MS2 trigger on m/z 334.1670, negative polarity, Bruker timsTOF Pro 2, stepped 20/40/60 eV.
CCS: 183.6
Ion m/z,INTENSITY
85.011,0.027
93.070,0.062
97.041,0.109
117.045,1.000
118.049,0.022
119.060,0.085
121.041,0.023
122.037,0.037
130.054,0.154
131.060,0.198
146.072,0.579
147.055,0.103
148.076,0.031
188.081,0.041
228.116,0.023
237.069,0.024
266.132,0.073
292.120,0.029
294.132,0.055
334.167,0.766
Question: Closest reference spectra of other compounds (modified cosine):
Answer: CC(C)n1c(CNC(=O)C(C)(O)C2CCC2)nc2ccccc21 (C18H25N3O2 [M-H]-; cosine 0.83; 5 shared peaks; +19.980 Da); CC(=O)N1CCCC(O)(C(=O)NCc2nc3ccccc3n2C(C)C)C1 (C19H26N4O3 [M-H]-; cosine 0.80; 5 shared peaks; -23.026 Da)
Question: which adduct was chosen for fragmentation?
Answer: [M-H]-
Question: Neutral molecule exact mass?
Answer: 335.1746
Question: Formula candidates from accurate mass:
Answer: C19H21N5O (-1.0 ppm), C14H21F4N5 (+2.9 ppm), C8H24ClF2N9O (-5.3 ppm), C17H26N3O2P (-5.9 ppm), C15H29NO5S (-7.1 ppm); 26 CHNOPSFCl formulas within 10 ppm
Question: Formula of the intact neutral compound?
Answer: C19H21N5O
Question: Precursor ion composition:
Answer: C19H20N5O-
Question: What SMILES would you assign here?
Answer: C#CCCC1(CCC(=O)NCc2nc3ccccc3n2C2CC2)N=N1
